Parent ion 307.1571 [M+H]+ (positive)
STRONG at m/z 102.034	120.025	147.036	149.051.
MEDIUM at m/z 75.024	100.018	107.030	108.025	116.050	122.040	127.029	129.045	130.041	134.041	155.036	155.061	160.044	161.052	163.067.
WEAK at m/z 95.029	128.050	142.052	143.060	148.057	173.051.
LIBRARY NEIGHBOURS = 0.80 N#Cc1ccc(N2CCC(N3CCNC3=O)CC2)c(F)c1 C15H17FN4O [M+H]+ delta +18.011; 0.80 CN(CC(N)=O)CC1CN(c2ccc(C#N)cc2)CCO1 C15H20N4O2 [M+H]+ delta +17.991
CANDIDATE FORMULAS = C8H19FN10S (-0.2 ppm), C16H23N2O2P (+0.4 ppm), C7H21ClF2N8O (+1.1 ppm), C15H19FN4O2 (+2.0 ppm); 25 CHNOPSFCl formulas within 10 ppm
FORMULA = C15H19FN4O2
FRAGMENTS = 163.067 C9H8FN2+; 149.051 C8H6FN2+; 147.036 C8H4FN2+; 134.041 C8H5FN+; 120.025 C7H3FN+
SMILES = CN(CC(N)=O)CC1CN(c2ccc(C#N)cc2F)CCO1
INSTRUMENT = Bruker timsTOF Pro 2
COLLISION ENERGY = 60 eV
CCS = 178.3
